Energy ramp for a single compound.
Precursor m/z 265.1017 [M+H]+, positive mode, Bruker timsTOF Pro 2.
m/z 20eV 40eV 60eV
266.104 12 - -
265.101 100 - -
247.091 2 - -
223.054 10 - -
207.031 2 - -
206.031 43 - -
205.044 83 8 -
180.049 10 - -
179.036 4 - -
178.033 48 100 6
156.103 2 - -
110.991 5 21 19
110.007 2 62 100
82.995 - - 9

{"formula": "C13H16N2O2S", "smiles": "CC(C)NC(=O)Cc1nc(-c2ccsc2)oc1C"}
